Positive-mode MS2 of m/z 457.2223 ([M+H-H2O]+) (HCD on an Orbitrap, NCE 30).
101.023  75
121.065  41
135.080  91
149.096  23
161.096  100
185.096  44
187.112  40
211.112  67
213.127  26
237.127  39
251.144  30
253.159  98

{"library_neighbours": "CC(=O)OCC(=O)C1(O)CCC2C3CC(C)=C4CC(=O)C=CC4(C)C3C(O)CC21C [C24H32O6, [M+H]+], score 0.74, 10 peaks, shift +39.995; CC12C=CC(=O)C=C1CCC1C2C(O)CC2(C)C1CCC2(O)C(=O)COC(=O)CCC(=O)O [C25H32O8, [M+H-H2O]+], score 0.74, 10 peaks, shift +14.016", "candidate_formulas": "C26H34O8 (+0.5 ppm), C24H34ClF3N2O2 (-1.1 ppm), C20H40Cl2N2O6 (-1.6 ppm), C18H40FN4O3PS2 (-1.6 ppm); 99 CHNOPSFCl formulas within 5 ppm", "formula": "C26H34O8", "precursor_ion": "C26H33O7+", "fragments": "253.159 C18H21O+, 211.112 C15H15O+, 161.096 C11H13O+, 135.080 C9H11O+, 101.023 C4H5O3+", "groups": "carboxylic acid; ester; ketone; alcohol; steroid-type tetracycle", "name": "Methylprednisolone hemisuccinate", "smiles": "CC1CC2C(C(O)CC3(C)C2CCC3(O)C(=O)COC(=O)CCC(=O)O)C2(C)C=CC(=O)C=C12"}
